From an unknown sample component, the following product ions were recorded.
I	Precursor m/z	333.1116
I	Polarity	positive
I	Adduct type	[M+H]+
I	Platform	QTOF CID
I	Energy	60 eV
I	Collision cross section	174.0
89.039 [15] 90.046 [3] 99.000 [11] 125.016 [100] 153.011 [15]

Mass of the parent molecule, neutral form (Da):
332.1040
Peak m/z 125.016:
C7H6Cl+
What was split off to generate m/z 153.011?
C8H12N4O
Assigned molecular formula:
C16H17ClN4O2
Rings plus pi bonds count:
10
Connectivity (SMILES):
Cc1c(Cl)cccc1C(=O)N1CCC(c2cc(O)nc(N)n2)C1
Can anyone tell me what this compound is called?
2-amino-6-[1-(3-chloro-2-methylbenzoyl)pyrrolidin-3-yl]pyrimidin-4-ol
